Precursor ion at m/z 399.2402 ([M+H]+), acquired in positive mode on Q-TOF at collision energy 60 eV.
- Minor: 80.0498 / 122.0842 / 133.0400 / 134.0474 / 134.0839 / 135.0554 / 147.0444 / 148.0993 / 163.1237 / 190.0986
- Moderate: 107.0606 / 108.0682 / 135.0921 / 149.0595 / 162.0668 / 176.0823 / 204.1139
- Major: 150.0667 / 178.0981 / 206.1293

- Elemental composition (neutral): C22H30N4O3
- What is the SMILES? CCN(CC1COc2ccccc2O1)C(=O)NCc1ccc(N(CC)CC)nc1
